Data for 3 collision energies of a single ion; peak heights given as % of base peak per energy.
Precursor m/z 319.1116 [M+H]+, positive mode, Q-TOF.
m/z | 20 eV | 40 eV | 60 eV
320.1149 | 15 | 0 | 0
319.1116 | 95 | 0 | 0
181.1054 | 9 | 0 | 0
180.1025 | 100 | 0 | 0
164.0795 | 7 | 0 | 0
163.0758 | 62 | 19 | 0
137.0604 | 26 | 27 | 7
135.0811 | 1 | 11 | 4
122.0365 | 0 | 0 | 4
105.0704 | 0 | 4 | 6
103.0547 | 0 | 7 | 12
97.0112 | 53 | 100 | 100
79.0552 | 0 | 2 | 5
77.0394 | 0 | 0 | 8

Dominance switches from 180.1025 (C10H14NO2+) to 97.0112 (C5H5S+) across the collision energy range.
Q: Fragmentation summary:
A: 180.1025 C10H14NO2+; 163.0758 C10H11O2+; 137.0604 C8H9O2+; 135.0811 C9H11O+; 103.0547 C8H7+; 97.0112 C5H5S+
Q: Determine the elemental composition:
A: C16H18N2O3S
Q: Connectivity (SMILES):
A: c1ccsc1CNC(=O)NC1COc2c(cccc2OC)C1
Q: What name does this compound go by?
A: 1-(8-methoxy-3,4-dihydro-2H-1-benzopyran-3-yl)-3-[(thiophen-2-yl)methyl]urea
